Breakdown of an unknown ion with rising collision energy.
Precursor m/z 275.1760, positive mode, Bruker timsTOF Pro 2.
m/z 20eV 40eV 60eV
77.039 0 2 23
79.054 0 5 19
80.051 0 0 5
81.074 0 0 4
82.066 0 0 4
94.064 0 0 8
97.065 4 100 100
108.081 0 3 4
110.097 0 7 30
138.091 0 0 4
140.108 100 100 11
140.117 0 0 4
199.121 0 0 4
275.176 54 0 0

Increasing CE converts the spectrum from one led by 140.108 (C8H14NO+) to one led by 97.065 (C6H9O+).
{"adduct": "[M+H]+", "fragments": "140.108 C8H14NO+; 110.097 C7H12N+; 97.065 C6H9O+; 79.054 C6H7+; 77.039 C6H5+", "formula": "C16H22N2O2", "smiles": "Cc1cccc(NC(=O)CN2CCC3(CCOC3)C2)c1"}
